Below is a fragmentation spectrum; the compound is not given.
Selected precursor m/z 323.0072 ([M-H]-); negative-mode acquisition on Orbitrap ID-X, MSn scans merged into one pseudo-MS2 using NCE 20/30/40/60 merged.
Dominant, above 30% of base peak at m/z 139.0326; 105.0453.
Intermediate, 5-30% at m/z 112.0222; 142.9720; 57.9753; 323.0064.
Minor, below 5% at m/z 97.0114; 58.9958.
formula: C14H13ClN2OS2
smiles: O=C(CSc1ccc(Cl)cc1)Nc1nc2c(s1)CCC2
